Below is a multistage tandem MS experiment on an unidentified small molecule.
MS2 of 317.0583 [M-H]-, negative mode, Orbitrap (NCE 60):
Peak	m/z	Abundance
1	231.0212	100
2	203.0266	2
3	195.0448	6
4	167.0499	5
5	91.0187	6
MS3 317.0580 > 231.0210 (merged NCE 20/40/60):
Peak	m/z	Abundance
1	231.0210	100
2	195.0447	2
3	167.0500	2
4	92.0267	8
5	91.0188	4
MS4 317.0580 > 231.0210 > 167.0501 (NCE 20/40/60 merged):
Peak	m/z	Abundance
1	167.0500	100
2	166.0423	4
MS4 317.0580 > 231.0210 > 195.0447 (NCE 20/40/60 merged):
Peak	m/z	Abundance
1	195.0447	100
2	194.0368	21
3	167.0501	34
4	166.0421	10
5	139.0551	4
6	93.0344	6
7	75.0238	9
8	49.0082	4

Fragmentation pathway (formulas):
C17H14ClO4- -(C4H6O2)-> C13H8ClO2- -(CHClO)-> C12H7O-
C17H14ClO4- -(C4H6O2)-> C13H8ClO2- -(ClH)-> C13H7O2-
Q: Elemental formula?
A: C17H15ClO4
Q: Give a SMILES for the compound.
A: CC(C)(Oc1ccc(C(=O)c2ccc(Cl)cc2)cc1)C(=O)O
Q: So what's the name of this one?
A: Fenofibric acid
